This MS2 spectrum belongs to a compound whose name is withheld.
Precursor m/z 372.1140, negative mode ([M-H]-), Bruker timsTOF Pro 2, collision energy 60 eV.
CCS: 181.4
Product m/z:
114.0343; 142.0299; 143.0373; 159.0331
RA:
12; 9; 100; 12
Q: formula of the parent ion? C17H18N5O3S-. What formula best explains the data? C17H19N5O3S. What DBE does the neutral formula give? 11. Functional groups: sulfonamide, benzene ring, pyridine, piperidine. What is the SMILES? Cn1cnnc1C1CCCN(S(=O)(=O)c2ccc3[nH]c(=O)ccc3c2)C1.
